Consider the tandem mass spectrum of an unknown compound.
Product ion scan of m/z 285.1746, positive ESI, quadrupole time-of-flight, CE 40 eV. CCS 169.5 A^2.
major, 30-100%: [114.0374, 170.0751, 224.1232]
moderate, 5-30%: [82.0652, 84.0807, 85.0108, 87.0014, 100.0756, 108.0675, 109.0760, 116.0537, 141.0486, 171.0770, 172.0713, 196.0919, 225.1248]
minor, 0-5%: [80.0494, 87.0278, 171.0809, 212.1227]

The [M+H]+ assignment implies a neutral mass of 285.1746 - 1.0073 = 284.1673 Da.
Considering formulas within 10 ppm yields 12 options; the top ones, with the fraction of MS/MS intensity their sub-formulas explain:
C13H24N4OS +0.8 ppm, 92%
C12H26ClFN2O2 +2.3 ppm, 54%
C11H26FN2O3P +2.9 ppm, 62%
C10H22F2N4O3 +4.7 ppm, 73%
C13H21FN4O2 +8.7 ppm, 61%
Peak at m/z 87.0014: consistent with C2H3N2S+ from C13H24N4OS, impossible for C10H22F2N4O3.
The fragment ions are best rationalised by C13H24N4OS (delta +0.8 ppm, RDBE 4).
The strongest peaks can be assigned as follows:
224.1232 C11H18N3S+, loss of C2H7NO
196.0919 C9H14N3S+, loss of C4H11NO
170.0751 C7H12N3S+, loss of C6H13NO
141.0486 C6H9N2S+, loss of C7H16N2O
109.0760 C6H9N2+, loss of C7H16N2OS
87.0014 C2H3N2S+, loss of C11H22N2O
82.0652 C5H8N+, loss of C8H17N3OS
Bond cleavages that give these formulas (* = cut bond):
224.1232 *C1CCN(c2nc(C(C)(C)C)ns2)CC1
141.0486 *c1nc(C(C)(C)C)ns1
109.0760 *CNC1CCN(*)CC1
87.0014 *c1nsc(*)n1
Final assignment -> 2-{[1-(3-tert-butyl-1,2,4-thiadiazol-5-yl)piperidin-4-yl]amino}ethan-1-ol, C13H24N4OS, CC(C)(C)c1nsc(N2CCC(NCCO)CC2)n1
